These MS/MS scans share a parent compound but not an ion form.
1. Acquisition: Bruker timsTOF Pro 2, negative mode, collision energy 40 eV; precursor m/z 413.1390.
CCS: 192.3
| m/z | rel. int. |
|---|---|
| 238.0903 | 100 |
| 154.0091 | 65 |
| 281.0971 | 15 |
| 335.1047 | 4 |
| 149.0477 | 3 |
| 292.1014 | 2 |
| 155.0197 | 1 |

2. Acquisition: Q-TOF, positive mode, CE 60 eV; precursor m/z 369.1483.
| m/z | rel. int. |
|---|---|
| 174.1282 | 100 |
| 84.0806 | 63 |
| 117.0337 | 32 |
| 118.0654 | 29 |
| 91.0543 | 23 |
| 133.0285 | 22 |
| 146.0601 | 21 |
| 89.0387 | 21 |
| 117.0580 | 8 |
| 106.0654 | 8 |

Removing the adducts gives 368.1408 from 413.1390 as [M+HCOO]-, 368.1410 from 369.1483 as [M+H]+.
Based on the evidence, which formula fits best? C17H24N2O5S. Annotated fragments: from the [M+H]+ precursor, 146.0601 C9H8NO+; 118.0654 C8H8N+; 117.0337 C8H5O+; 91.0543 C7H7+; 84.0806 C5H10N+. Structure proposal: COC(=O)CCNC(=O)Cc1ccc(S(=O)(=O)N2CCCCC2)cc1.
